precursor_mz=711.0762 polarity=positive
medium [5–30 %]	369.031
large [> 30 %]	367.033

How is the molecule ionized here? [2M+Na]+
Exact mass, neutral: 344.0431
Which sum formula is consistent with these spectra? C17H10F2N2O2S
Instrument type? Bruker timsTOF Pro 2
Which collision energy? 20 eV
CCS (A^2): 245.1
